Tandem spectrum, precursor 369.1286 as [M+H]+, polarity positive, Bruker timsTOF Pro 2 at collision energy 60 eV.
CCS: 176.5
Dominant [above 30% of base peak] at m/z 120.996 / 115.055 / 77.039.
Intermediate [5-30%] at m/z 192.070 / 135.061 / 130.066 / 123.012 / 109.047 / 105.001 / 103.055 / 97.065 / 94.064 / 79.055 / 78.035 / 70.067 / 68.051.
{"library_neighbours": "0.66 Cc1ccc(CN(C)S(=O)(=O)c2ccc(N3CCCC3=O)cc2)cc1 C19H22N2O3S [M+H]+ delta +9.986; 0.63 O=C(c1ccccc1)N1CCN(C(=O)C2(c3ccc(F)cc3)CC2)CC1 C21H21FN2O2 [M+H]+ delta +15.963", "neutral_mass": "368.1206", "candidate_formulas": "C17H21FN2O4S (+1.9 ppm), C14H20ClF3N4O2 (-3.7 ppm), C23H16F4 (+6.8 ppm), C13H14F6N6 (+7.9 ppm); 117 CHNOPSFCl formulas within 10 ppm", "formula": "C17H21FN2O4S", "smiles": "COC1CS(=O)(=O)C2CN(C(=O)NC3CC3(F)c3ccccc3)CC12"}
